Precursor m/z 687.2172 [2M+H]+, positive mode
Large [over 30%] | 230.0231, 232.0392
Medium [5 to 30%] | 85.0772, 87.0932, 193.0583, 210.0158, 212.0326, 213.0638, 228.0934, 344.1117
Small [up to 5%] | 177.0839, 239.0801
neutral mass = 343.1056
formula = C14H13F4N5O
smiles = O=C(c1nnn(-c2ccccc2F)c1C(F)(F)F)N1CCNCC1
instrument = Bruker timsTOF Pro 2
collision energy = 60 eV
ccs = 256.0
